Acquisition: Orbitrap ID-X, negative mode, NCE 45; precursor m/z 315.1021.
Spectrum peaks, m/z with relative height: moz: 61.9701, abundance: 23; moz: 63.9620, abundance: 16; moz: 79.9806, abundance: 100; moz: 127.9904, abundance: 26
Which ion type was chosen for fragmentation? [M-H]-. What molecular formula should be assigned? C13H20N2O5S. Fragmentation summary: 79.9806 H2NO2S-; 63.9620 O2S-; 61.9701 NOS-. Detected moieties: amide, sulfonamide, furan. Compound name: N-(4-ethyloxan-4-yl)-5-methyl-4-sulfamoylfuran-2-carboxamide. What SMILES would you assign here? CCC1(NC(=O)c2cc(S(N)(=O)=O)c(C)o2)CCOCC1.
